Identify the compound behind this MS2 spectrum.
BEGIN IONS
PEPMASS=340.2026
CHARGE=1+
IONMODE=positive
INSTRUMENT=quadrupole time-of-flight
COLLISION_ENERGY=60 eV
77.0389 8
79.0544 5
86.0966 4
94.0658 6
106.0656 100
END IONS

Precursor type [M+H]+; M(neutral) = 340.2026 - 1.0073 = 339.1953 Da.
Formula: C20H25N3O2, +1.9 ppm, RDBE 10 (one of 29 candidates at 10 ppm).
Main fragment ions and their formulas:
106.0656 C7H8N+, loss of C13H18N2O2
94.0658 C6H8N+, loss of C14H18N2O2
86.0966 C5H12N+, loss of C15H14N2O2
79.0544 C6H7+, loss of C14H19N3O2
77.0389 C6H5+, loss of C14H21N3O2; phenyl
Top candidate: 2-[(2-methylpropyl)[(phenylcarbamoyl)methyl]amino]-N-phenylacetamide, C20H25N3O2, SMILES c1ccccc1NC(=O)CN(CC(=O)Nc1ccccc1)CC(C)C
